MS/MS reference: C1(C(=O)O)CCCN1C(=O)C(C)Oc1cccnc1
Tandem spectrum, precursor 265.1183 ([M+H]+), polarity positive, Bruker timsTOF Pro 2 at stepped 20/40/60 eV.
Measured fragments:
strong (>30%): 96.045 265.119
medium (5-30%): 70.065 142.087
weak (<5%): 68.049 78.034 96.081 122.061
CCS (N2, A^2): 155.6
